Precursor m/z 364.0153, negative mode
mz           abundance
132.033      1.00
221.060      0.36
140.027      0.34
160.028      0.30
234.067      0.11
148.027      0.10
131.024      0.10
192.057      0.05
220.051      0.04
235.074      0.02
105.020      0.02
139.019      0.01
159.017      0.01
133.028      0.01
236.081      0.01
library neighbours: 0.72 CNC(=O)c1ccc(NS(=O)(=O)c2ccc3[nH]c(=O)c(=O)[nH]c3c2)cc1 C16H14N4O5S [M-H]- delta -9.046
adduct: [M-H]-
formula: C15H12ClN3O4S
precursor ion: C15H11ClN3O4S-
fragments: 140.027 C7H7ClN-; 131.024 C7H3N2O-
groups: aniline nitrogen; sulfonamide; benzene ring; aryl chloride
smiles: Cc1ccc(NS(=O)(=O)c2ccc3[nH]c(=O)c(=O)[nH]c3c2)cc1Cl
instrument: Bruker timsTOF Pro 2
collision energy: 60 eV
ccs: 181.5
